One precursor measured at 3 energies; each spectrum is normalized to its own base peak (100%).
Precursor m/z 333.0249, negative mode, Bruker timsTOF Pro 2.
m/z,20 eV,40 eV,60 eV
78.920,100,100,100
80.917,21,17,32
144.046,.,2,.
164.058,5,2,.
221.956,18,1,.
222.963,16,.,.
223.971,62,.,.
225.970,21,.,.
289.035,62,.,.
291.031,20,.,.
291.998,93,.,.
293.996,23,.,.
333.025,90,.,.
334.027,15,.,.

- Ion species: [M-H]-
- Best-fit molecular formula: C15H15BrN2O2
- Connectivity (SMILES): Cc1noc(C2CC2)c1NC(=O)c1cccc(Br)c1C
